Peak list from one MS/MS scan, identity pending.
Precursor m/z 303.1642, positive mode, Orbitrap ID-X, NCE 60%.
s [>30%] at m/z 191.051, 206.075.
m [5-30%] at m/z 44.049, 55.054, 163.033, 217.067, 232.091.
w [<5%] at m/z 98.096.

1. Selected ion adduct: [M+H]+
2. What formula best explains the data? C16H22N4S
3. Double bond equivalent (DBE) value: 8
4. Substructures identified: tertiary amine, aniline nitrogen, piperazine, thiophene, pyrimidine
5. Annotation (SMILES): CCc1cc2c(N3CCN(C4CCC4)CC3)ncnc2s1
6. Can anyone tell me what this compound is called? 1-cyclobutyl-4-{6-ethylthieno[2,3-d]pyrimidin-4-yl}piperazine
